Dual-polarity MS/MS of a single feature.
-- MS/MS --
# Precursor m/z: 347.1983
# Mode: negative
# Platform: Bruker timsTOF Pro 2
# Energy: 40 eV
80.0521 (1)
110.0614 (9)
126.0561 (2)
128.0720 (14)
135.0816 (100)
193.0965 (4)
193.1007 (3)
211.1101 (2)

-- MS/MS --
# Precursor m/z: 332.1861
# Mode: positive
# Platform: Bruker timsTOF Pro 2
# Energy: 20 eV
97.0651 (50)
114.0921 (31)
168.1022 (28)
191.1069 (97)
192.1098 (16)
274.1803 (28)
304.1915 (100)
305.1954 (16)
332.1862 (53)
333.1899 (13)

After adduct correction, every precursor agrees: 348.2056 from 347.1983 as [M-H]-; 348.2054 from 332.1861 as [M+H-NH3]+.
formula	C19H28N2O4
fragments	from the [M+H-NH3]+ precursor, 304.1915 C18H26NO3+, 191.1069 C12H15O2+, 168.1022 C9H14NO2+, 114.0921 C6H12NO+, 97.0651 C6H9O+
smiles	Cc1cc(C)c(C)c(OCCC(=O)NCC2(C(N)=O)CCOCC2)c1
